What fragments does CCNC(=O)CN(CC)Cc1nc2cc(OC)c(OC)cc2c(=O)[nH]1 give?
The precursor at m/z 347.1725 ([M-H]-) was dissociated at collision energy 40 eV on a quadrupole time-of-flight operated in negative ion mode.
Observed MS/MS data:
**Dominant [>30%]** 189.0303 [C9H5N2O3-],204.0539 [C10H8N2O3-],230.0571 [C11H8N3O3-],231.0649,245.0802,246.0882 [C12H12N3O3-]
**Intermediate [5-30%]** 86.0608 [C4H8NO-],161.0354 [C8H5N2O2-],202.0618 [C10H8N3O2-],203.0461 [C10H7N2O3-],215.0335,218.0697 [C11H10N2O3-],260.1030 [C13H14N3O3-],288.0864 [C13H12N4O4-],303.1089 [C14H15N4O4-]
**Minor [<5%]** 188.0458
